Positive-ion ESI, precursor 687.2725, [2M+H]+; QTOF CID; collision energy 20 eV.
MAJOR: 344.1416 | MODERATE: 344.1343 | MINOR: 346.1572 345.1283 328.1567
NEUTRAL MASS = 343.1332
FORMULA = C18H18FN3O3
